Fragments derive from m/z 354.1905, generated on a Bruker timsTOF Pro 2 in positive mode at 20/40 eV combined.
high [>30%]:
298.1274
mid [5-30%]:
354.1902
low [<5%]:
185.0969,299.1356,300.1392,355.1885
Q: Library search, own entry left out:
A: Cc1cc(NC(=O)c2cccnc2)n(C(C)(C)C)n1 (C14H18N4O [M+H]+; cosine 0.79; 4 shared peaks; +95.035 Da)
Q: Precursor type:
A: [M+Na]+
Q: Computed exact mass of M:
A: 331.2008
Q: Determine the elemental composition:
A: C17H25N5O2
Q: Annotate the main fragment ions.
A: 298.1274 C13H17N5NaO2+
Q: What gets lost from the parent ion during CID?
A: C4H8 (butene) to 298.1274
Q: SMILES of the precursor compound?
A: CCc1cc(N2CCCCC2C(=O)OC(C)(C)C)n2ncnc2n1
